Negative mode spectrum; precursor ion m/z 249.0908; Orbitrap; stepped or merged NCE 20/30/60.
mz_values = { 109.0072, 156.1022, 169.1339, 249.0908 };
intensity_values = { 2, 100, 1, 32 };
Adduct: [M-H]-
Formula: C9H18N2O4S
Smiles: CNS(=O)(=O)N1CCC(C(=O)O)(C(C)C)C1
